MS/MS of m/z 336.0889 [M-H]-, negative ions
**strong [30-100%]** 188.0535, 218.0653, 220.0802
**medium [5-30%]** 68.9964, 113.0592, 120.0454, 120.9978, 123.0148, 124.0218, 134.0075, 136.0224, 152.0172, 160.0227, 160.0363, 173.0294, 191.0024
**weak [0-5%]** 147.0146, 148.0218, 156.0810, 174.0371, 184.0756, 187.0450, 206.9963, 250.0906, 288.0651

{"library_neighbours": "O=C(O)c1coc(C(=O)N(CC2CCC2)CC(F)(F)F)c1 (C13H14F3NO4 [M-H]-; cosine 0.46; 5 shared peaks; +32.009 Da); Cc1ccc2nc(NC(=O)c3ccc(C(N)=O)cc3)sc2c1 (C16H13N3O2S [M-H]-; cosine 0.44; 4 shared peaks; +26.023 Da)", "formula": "C14H18F3NO3S", "fragments": "220.0802 C12H14NOS-, 188.0535 C11H10NS-, 123.0148 C6H5NS-", "rdbe": "5", "name": "(4-{[(2-trifluoromethanesulfinylphenyl)amino]methyl}oxan-4-yl)methanol", "smiles": "O=S(c1ccccc1NCC1(CO)CCOCC1)C(F)(F)F", "instrument": "Bruker timsTOF Pro 2", "collision_energy": "40 eV", "ccs": "168.4"}
